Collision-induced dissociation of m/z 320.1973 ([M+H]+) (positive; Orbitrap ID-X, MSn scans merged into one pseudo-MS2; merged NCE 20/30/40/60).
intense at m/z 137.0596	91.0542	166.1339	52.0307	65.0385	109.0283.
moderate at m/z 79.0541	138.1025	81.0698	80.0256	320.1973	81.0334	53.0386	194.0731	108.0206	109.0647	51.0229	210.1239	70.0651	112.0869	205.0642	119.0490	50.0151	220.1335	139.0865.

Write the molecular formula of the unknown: C17H25N3O3. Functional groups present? amide, urea, piperidine, furan. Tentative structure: CCCc1occc1C(=O)N1CCC(N2CCCNC2=O)CC1.
